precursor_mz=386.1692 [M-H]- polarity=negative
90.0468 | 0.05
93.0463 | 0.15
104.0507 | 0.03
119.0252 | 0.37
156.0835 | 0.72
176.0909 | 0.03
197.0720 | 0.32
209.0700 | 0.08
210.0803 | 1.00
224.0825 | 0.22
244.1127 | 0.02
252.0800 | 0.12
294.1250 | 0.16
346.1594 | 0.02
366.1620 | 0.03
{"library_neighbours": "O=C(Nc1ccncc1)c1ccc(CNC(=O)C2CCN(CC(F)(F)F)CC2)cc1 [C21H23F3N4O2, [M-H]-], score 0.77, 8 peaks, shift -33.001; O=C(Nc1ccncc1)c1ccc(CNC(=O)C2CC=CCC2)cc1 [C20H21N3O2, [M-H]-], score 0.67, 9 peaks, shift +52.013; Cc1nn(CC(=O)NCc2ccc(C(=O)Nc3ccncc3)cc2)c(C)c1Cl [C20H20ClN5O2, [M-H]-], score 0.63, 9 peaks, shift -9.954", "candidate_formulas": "C18H24F3N3O3 (-1.3 ppm), C21H23F2N3O2 (+1.7 ppm), C11H27ClFN9OS (+8.5 ppm), C20H31ClFNOS (-8.8 ppm); 81 CHNOPSFCl formulas within 10 ppm", "formula": "C21H23F2N3O2", "smiles": "C1CC(C)(C(=O)NCc2ccc(C(=O)Nc3ccncc3)cc2)CCC1(F)F", "instrument": "Bruker timsTOF Pro 2", "collision_energy": "60 eV", "ccs": "206.9"}
